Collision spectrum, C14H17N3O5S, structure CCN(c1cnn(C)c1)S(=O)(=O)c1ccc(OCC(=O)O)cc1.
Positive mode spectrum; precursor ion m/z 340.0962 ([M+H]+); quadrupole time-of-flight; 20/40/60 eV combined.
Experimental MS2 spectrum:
m/z: 83.061; 110.072; 124.088; 125.095; 340.097
Int.: 0.081; 0.722; 0.149; 0.090; 1.000
annotation: C4H7N2+; C5H8N3+; C6H10N3+; -; C14H18N3O5S+
Ion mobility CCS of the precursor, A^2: 177.3
